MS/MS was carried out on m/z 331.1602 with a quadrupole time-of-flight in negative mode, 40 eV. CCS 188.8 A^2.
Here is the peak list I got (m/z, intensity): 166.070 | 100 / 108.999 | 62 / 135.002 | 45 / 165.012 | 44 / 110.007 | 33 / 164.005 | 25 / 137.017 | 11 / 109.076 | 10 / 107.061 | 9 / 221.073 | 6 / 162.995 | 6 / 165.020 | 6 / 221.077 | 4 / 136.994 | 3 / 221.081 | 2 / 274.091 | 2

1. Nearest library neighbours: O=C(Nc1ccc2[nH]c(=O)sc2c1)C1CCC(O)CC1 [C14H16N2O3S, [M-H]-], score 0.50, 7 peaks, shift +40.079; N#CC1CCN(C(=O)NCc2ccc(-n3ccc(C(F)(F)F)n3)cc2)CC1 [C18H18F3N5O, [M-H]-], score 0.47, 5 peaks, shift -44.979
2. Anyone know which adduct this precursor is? [M-H]-
3. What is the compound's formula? C17H24N4OS
4. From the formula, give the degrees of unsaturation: 8
5. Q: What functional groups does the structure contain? nitrile, urea, thioether, pyridine, piperidine
6. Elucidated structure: CC(C)(C)Sc1cc(CNC(=O)N2CCC(C#N)CC2)ccn1
